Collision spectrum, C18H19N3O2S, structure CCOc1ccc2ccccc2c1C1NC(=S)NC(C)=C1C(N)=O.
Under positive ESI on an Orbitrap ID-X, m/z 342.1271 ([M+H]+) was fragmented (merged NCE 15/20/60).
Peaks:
# dominant
170.0381 221.0601 266.1177
# intermediate
153.0117 165.0700 193.0650 238.0865 283.1445
